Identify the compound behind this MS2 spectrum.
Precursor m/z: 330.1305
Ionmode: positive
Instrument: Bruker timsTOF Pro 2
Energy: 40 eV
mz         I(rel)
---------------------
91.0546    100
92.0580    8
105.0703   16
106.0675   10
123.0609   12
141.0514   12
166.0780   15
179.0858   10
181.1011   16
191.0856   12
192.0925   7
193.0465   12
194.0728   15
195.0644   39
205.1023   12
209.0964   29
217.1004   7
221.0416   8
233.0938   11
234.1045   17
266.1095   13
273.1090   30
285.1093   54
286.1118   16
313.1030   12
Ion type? [M+H-H2O]+. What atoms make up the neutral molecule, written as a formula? C19H19F2NO3. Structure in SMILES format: O=C(NCc1cccc(CO)c1)C1Cc2ccccc2OC1C(F)F.
